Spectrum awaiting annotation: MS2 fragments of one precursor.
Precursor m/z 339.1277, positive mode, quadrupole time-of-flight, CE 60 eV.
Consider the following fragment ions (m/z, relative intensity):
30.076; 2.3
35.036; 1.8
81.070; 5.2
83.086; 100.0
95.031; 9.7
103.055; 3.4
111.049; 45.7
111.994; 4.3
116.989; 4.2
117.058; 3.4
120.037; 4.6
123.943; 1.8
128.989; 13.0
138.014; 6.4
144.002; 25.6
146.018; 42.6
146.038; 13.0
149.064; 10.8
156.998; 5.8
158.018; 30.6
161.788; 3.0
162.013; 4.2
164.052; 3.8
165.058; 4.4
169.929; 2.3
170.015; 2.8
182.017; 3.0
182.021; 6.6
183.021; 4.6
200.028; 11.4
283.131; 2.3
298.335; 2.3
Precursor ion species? [M+H]+. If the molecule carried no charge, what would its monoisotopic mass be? 338.1197. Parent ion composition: C17H21ClFN2O2+. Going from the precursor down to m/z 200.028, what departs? C8H13NO. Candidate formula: C17H20ClFN2O2. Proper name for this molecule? N-(2-chloro-3-fluorophenyl)-1-cyclohexanecarbonylazetidine-3-carboxamide. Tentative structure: O=C(Nc1cccc(F)c1Cl)C1CN(C(=O)C2CCCCC2)C1.
